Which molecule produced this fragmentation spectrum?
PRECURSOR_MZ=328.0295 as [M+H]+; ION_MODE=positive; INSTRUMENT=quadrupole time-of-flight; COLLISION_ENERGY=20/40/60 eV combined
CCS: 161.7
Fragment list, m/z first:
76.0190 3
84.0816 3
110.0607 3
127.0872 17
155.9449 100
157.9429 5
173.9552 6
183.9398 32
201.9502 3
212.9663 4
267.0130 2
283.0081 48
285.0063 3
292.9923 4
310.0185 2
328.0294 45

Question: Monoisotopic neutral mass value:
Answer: 327.0219
Question: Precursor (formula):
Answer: C12H15BrN3O3+
Question: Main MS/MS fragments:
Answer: 283.0081 C11H12BrN2O2+; 183.9398 C6H3BrNO+; 155.9449 C5H3BrN+
Question: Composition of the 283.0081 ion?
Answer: C11H12BrN2O2+
Question: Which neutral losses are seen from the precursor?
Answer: CH3NO (formamide (or NH3 + CO)) to 283.0081
Question: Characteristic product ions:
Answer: 84.0816 = tetrahydropyridinium (piperidine type)
Question: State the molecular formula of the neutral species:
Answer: C12H14BrN3O3
Question: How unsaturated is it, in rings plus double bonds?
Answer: 7
Question: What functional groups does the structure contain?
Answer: amide, alcohol, pyridine, piperidine, aryl bromide
Question: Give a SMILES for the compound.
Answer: O=C(c1ccc(Br)cn1)N1CCCC(O)(C(N)=O)C1
